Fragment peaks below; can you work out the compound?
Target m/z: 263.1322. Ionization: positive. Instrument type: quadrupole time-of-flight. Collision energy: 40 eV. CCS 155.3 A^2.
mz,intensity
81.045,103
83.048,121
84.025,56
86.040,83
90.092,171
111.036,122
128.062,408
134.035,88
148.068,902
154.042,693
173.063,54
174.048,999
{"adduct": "[M+H]+", "formula": "C10H16F2N4O2", "smiles": "CCC(CO)NC(=O)Nc1ccn(CC(F)F)n1", "name": "1-[1-(2,2-difluoroethyl)-1H-pyrazol-3-yl]-3-[(2S)-1-hydroxybutan-2-yl]urea"}
